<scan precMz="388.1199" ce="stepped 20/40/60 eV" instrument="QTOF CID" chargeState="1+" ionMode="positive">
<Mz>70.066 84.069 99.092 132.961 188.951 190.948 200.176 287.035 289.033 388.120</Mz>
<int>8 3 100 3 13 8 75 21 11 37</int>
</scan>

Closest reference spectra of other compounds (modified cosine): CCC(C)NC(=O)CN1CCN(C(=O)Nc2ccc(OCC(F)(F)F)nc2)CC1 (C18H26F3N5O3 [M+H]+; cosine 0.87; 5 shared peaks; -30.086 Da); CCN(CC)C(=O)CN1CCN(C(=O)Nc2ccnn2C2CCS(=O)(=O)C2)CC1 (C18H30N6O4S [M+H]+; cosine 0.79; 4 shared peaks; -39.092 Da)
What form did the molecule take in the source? [M+H]+
Possible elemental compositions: C21H14FN5O2 (-1.4 ppm), C17H23Cl2N3O3 (+2.5 ppm), C14H20F3NO8 (-3.8 ppm), C15H24F3NO3S2 (-6.1 ppm), C10H19ClF5N5O3 (+7.7 ppm); 129 CHNOPSFCl formulas within 10 ppm
Give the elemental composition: C17H23Cl2N3O3
Top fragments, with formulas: 287.035 C12H13Cl2N2O2+; 200.176 C10H22N3O+; 188.951 C7H3Cl2O2+; 99.092 C5H11N2+; 84.069 C4H8N2+; 70.066 C4H8N+
Ring/double-bond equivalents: 7
Q: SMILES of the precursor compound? CCC(C)NC(=O)CN1CCN(C(=O)c2c(O)cc(Cl)cc2Cl)CC1
